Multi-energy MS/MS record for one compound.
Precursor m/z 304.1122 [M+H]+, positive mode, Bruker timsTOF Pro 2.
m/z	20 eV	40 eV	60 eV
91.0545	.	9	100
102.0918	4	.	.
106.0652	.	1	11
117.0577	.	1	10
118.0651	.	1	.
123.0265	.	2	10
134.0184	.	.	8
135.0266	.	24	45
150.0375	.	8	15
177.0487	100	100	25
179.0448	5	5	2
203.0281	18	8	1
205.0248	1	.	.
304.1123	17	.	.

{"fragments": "203.0281 C10H7N2OS+; 177.0487 C9H9N2S+", "formula": "C15H17N3O2S", "name": "1-(oxan-4-yl)-3-(5-phenyl-1,3-thiazol-2-yl)urea", "smiles": "O1CCC(NC(=O)Nc2ncc(-c3ccccc3)s2)CC1"}
